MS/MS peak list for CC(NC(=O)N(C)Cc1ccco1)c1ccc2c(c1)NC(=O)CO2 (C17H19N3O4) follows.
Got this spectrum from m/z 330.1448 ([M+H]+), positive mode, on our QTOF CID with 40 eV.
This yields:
above 30% of base peak	176.0710 [C10H10NO2+]
5-30%	148.0761 [C9H10NO+], 119.0493 [C8H7O+], 120.0809 [C8H10N+], 91.0549 [C7H7+], 106.0653 [C7H8N+]
below 5%	131.0495 [C9H7O+], 81.0335 [C5H5O+], 103.0544 [C8H7+], 134.0603 [C8H8NO+]
